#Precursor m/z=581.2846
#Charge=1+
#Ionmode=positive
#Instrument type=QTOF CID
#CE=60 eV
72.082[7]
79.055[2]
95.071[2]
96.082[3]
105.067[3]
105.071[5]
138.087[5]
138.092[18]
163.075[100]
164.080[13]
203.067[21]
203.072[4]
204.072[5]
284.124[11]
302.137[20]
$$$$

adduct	[2M+Na]+
formula	C15H21NO4
smiles	Cc1cc(C(=O)N(CCC)CC(=O)O)cc(C)c1OC
name	2-[1-(4-methoxy-3,5-dimethylphenyl)-N-propylformamido]acetic acid
